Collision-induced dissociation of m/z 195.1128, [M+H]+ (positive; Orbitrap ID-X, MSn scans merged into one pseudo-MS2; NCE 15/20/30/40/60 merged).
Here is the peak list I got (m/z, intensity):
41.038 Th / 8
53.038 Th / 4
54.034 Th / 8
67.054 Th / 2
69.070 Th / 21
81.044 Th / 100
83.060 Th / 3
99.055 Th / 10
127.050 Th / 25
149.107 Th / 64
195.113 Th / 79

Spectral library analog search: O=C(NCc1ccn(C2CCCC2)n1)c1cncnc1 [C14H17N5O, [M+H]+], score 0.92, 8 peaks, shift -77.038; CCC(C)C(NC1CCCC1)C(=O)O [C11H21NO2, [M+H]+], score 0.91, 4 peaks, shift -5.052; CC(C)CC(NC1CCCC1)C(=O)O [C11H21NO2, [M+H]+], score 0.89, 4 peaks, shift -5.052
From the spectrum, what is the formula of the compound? C10H14N2O2
Elemental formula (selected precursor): C10H15N2O2+
Can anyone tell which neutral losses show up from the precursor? CH2O2 (formic acid (or H2O + CO)) to 149.107
Structure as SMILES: c1cn(C2CCCC2)nc1CC(=O)O
